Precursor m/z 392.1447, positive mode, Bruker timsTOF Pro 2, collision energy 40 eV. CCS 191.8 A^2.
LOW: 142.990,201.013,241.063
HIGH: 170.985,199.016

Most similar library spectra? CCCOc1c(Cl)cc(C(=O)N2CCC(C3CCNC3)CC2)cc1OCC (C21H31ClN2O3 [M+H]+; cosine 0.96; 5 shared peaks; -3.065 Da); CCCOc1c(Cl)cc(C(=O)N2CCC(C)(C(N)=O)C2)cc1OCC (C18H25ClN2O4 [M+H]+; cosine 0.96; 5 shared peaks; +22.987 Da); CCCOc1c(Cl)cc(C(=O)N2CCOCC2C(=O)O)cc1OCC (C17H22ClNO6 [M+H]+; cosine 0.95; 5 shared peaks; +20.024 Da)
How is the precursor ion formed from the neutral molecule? [M+H]+
Molecular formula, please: C18H24ClF2NO4
Identify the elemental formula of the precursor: C18H25ClF2NO4+
Assign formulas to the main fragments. 199.016 C9H8ClO3+
Proposed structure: CCCOc1c(Cl)cc(C(=O)N2CCOCC2CC(F)F)cc1OCC
